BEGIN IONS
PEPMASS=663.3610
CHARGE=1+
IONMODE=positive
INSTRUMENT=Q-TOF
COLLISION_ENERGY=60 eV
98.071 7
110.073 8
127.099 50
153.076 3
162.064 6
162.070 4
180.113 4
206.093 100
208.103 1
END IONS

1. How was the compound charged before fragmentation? [2M+H]+
2. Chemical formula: C15H21N7O2
3. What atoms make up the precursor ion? C30H43N14O4+
4. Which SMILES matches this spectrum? CCn1cnnc1CNC(=O)Nc1ccc(N2CCOCC2)nc1
5. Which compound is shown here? 3-[(4-ethyl-4H-1,2,4-triazol-3-yl)methyl]-1-[6-(morpholin-4-yl)pyridin-3-yl]urea
